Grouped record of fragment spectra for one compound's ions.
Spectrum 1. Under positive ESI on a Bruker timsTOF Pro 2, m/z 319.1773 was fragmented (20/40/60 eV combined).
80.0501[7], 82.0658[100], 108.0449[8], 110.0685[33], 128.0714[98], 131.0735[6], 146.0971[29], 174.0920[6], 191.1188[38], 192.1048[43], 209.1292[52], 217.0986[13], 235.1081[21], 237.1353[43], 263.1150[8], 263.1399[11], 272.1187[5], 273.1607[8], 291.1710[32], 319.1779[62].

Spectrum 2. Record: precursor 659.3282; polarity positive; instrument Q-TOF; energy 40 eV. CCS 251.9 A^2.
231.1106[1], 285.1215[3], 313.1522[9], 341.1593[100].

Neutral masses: 318.1700 from 319.1773 as [M+H]+, 318.1695 from 659.3282 as [2M+Na]+.
Formula	C16H22N4O3
Fragments	from the [2M+Na]+ precursor, 341.1593 C16H22N4NaO3+
Smiles	O=C(CC1CC1)NC1CC(C(=O)O)CC1n1cc(C2CC2)nn1
